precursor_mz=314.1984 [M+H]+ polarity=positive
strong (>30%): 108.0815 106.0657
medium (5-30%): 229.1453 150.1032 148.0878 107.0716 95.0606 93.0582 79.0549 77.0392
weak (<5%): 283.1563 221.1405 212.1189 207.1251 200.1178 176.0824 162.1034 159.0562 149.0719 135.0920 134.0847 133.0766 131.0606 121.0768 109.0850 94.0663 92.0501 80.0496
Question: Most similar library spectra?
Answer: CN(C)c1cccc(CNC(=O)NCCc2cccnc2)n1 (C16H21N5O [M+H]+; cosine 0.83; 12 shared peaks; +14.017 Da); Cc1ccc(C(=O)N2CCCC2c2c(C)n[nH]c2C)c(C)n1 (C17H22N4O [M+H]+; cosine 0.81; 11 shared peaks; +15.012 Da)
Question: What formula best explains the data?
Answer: C17H23N5O
Question: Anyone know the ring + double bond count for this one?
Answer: 9
Question: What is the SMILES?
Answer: n1(C)cc(C2CN(Cc3cncc(C)c3)CC2C(=O)NC)cn1
Question: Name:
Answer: (3R,4S)-N-methyl-4-(1-methyl-1H-pyrazol-4-yl)-1-[(5-methylpyridin-3-yl)methyl]pyrrolidine-3-carboxamide
Question: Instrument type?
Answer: Bruker timsTOF Pro 2
Question: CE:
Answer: 40 eV
Question: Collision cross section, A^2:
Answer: 180.5
